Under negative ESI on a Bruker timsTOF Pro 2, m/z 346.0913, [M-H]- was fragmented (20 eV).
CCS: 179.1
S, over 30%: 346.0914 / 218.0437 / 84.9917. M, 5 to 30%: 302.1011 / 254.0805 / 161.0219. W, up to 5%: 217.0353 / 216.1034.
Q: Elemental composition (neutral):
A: C15H16F3NO5
Q: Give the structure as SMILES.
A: FC(F)(F)Oc1ccc(C(=O)N(CC(=O)O)C2CCOCC2)cc1
